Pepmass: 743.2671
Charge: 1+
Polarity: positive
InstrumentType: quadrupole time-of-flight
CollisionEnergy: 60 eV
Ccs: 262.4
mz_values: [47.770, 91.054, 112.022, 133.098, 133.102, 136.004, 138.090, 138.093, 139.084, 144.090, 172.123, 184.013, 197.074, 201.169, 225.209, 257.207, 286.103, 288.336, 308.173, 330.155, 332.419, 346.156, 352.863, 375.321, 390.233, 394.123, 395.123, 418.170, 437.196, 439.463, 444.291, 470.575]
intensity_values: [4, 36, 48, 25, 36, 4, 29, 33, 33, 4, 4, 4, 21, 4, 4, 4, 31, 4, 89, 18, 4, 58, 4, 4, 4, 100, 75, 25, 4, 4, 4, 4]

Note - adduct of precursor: [2M+H]+. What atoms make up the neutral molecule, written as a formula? C19H21N3O3S. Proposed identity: 1-(1-phenylmethanesulfonylpiperidin-4-yl)-2,3-dihydro-1H-1,3-benzodiazol-2-one. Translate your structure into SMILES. O=c1[nH]c2ccccc2n1C1CCN(S(=O)(=O)Cc2ccccc2)CC1.
